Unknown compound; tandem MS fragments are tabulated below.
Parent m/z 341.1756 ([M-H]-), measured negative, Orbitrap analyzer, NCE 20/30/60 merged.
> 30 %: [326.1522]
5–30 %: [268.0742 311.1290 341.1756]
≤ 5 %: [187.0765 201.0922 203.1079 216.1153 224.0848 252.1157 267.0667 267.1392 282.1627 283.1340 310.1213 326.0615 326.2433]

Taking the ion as [M-H]-, the neutral mass is 341.1756 + 1.0073 = 342.1829 Da.
5 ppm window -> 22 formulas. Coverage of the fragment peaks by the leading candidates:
C19H28F2OS 0.0 ppm, 91%
C9H27ClN10S -0.2 ppm, 90%
C11H24F2N6O4 +0.5 ppm, 87%
C21H26O4 -0.7 ppm, 99%
C13H30N2O6S +1.2 ppm, 90%
With C21H26O4, the peak at m/z 267.1392 becomes C18H19O2-; with C19H28F2OS it stays unassigned.
The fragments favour C21H26O4 (-0.7 ppm; RDBE 9).
Peak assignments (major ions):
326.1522 C20H22O4-, loss of a methyl radical (CH3)
311.1290 C19H19O4-, loss of C2H6
268.0742 C16H12O4-, loss of C5H13
267.1392 C18H19O2-, loss of C3H6O2 (methyl acetate or propionic acid)
203.1079 C13H15O2-, loss of C8H10O2
Which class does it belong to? Lipids and lipid-like molecules / Steroids and steroid derivatives
Most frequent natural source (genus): Tripterygium
Matched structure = Neotriptophenolide, C21H26O4, C1(=O)OCC2=C1CCC1(C)c3c(O)cc(C(C)C)c(OC)c3CCC21
